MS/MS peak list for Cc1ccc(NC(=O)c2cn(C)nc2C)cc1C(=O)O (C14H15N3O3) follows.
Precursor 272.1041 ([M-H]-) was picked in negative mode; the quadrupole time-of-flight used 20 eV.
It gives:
Tall, > 30 %:
95.062; 130.067; 187.088; 228.114; 272.103
Medium, 5–30 %:
93.046; 106.067; 121.040; 171.092; 200.108
Short, ≤ 5 %:
146.060; 160.076
